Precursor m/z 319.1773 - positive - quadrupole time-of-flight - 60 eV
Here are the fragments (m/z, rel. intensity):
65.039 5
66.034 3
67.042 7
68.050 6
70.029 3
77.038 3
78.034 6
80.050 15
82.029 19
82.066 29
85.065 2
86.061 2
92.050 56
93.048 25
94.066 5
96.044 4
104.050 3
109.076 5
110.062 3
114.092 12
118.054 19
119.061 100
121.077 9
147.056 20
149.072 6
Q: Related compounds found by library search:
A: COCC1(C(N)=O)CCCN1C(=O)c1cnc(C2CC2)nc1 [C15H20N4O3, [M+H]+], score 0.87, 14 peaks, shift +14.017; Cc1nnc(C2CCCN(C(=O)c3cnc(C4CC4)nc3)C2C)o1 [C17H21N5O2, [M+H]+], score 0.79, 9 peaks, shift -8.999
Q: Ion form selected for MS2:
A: [M+H]+
Q: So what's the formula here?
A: C16H22N4O3
Q: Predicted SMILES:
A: O=C(NC)C1(COC)CCCN1C(=O)c1cnc(C2CC2)nc1
